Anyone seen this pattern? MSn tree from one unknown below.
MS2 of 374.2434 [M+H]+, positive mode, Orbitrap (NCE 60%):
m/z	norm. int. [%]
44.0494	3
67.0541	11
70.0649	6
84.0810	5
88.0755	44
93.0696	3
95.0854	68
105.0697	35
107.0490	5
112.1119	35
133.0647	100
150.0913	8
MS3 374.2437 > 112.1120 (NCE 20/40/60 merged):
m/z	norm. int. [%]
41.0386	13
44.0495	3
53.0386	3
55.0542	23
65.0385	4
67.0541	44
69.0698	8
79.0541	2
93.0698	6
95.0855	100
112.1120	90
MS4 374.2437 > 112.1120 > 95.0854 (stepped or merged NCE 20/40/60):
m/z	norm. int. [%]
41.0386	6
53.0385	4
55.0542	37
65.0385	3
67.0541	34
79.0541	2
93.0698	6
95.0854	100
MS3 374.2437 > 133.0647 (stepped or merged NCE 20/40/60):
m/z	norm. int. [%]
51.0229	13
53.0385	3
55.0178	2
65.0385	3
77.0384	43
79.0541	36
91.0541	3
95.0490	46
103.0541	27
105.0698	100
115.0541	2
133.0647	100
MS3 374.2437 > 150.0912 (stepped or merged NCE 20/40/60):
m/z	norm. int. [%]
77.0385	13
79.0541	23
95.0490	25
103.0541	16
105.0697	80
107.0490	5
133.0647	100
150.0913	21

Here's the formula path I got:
C21H32N3O3+ -(C14H18N2O3)-> C7H14N+ -(H3N)-> C7H11+
C21H32N3O3+ -(C12H23N3O2)-> C9H9O+
C21H32N3O3+ -(C12H20N2O2)-> C9H12NO+
FORMULA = C21H31N3O3
SMILES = O=C(NCC1(N2CCOCC2)CCCCC1)NC1COc2ccccc2C1
